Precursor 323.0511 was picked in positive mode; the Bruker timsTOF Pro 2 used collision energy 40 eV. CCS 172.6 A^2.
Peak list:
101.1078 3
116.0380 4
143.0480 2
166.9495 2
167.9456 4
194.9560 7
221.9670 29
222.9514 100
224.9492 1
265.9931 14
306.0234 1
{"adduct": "[M+H]+", "formula": "C13H15BrN4O", "smiles": "c12ccc(Br)cc1c(C(=O)N1CCNC(C)C1)n[nH]2"}
